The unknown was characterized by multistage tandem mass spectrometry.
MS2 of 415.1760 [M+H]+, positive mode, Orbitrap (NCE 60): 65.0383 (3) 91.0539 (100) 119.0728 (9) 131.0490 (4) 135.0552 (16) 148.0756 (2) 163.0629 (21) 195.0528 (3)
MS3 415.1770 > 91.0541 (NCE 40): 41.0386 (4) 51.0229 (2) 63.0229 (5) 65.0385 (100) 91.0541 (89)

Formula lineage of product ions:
C24H23N4O3+ -(C17H16N4O3)-> C7H7+
{"formula": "C24H22N4O3", "smiles": "CC(NC(=O)OCc1ccccc1)c1ccc(C(=O)Nc2ccnc3[nH]ccc23)cc1"}
